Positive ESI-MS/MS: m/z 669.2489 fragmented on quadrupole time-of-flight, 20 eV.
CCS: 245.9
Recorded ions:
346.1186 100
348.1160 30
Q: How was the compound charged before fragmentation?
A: [2M+Na]+
Q: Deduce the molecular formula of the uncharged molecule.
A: C17H22ClNO3
